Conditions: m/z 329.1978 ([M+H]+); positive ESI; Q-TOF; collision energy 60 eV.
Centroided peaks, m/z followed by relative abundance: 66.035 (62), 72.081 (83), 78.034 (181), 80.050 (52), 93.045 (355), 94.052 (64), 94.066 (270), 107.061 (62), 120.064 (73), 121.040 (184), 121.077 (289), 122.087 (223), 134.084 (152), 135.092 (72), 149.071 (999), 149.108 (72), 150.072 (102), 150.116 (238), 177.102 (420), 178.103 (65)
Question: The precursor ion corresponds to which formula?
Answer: C18H25N4O2+
Question: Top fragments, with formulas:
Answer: 177.102 C10H13N2O+, 149.071 C8H9N2O+, 93.045 C5H5N2+
Question: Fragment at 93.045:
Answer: C5H5N2+
Question: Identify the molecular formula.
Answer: C18H24N4O2
Question: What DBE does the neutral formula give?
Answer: 9
Question: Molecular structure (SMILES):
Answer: CCN(CC)c1ccc(C(=O)N2CCCC2c2cc(C)no2)cn1
Question: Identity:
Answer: N,N-diethyl-5-[2-(3-methyl-1,2-oxazol-5-yl)pyrrolidine-1-carbonyl]pyridin-2-amine
